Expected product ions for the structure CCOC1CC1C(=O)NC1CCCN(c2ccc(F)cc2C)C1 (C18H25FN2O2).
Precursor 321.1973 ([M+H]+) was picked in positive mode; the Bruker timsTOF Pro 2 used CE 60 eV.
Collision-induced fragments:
strong (>30%): 85.029 109.045 135.049 136.056 148.057 149.064
medium (5-30%): 83.029 84.081 123.061 124.056 138.072 150.071 162.072 164.087 176.088 177.095 190.103 192.119
weak (<5%): 116.050 175.080
Collision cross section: 179.0
